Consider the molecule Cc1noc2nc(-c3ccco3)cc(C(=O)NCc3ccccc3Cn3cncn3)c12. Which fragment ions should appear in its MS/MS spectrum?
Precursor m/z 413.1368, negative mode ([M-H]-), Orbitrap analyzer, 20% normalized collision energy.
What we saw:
mz_values: [41.9984, 68.0254, 158.0248, 199.0513, 213.0781, 242.0570, 413.1364]
intensity_values: [11, 100, 25, 20, 5, 12, 82]
